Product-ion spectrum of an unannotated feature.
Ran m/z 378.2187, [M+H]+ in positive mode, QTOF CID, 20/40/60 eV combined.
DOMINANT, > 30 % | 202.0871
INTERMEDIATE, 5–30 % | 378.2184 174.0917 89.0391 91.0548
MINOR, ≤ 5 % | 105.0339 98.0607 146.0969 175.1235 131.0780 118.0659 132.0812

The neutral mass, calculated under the [M+H]+ assumption, is 378.2187 - 1.0073 = 377.2114 Da.
Elemental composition C23H27N3O2 (+2.9 ppm, RDBE 12), picked from 42 formulas within 10 ppm.
Peak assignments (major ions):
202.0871 C12H12NO2+, loss of C11H16N2
174.0917 C11H12NO+, loss of C12H16N2O
91.0548 C7H7+, loss of C16H21N3O2; benzyl/tropylium
89.0391 C7H5+, loss of C16H23N3O2
Give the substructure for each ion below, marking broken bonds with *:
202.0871 *C(=O)c1ccc(CN2CCCC2=O)cc1
174.0917 *c1ccc(CN2CCCC2=O)cc1
91.0548 *c1ccccc1C
89.0391 *c1ccccc1C
Best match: c1(C)ccccc1N1CCN(C(=O)c2ccc(CN3CCCC3=O)cc2)CC1 [C23H27N3O2]
